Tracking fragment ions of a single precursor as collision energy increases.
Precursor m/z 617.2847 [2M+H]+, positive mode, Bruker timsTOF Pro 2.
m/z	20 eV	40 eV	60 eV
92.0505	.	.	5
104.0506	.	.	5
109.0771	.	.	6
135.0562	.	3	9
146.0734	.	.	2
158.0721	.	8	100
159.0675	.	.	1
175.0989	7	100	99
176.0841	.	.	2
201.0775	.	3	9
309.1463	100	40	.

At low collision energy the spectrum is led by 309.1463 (C16H17N6O+); at high energy, 158.0721 (C9H8N3+) takes over.
1. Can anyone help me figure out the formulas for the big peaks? 309.1463 C16H17N6O+, 175.0989 C9H11N4+, 158.0721 C9H8N3+
2. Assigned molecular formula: C16H16N6O
3. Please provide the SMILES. O=C(NCc1cccnc1)NCc1nc(-c2ccccc2)n[nH]1
